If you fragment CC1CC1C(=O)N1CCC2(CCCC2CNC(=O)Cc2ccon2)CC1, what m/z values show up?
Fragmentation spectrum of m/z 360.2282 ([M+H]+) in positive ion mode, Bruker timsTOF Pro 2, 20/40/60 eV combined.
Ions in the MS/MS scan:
(83.0462,0.094), (106.0648,0.052) "C7H8N+", (109.0285,0.070), (152.1443,0.505) "C10H18N+", (189.0426,0.030),
(276.1773,0.028), (278.1863,0.633) "C15H24N3O2+", (280.1833,0.032), (297.0437,0.036), (360.2303,1.000) "C20H30N3O3+"
CCS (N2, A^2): 177.5
